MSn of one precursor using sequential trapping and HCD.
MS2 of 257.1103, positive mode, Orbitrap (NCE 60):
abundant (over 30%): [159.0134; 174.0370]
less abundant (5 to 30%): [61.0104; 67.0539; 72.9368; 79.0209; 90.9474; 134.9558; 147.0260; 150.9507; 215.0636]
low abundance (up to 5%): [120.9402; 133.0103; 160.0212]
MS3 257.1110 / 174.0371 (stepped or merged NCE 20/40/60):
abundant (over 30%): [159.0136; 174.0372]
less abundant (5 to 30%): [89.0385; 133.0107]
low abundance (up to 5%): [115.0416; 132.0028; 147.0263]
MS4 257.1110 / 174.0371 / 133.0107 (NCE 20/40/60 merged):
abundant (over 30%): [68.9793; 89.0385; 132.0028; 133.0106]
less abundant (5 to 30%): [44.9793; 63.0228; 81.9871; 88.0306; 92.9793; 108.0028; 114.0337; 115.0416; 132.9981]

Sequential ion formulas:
C15H17N2S+, minus C5H9N gives C10H8NS+, minus C2H3N gives C8H5S+
1. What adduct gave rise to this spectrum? [M+H-H2O]+
2. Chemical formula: C15H18N2OS
3. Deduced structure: CN(C(=O)c1cc2ccccc2s1)C(CN)C1CC1
